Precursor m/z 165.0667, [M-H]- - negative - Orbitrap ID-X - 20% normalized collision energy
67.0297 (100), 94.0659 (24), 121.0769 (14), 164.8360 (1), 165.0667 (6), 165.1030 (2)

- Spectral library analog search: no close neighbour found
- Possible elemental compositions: C8H10N2O2 (-1.5 ppm)
- Formula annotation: C8H10N2O2
- Major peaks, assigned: 121.0769 C7H9N2-; 67.0297 C3H3N2-
- Structural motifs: carboxylic acid; pyrazole
- Write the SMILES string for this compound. O=C(O)c1ccnn1CC1CC1
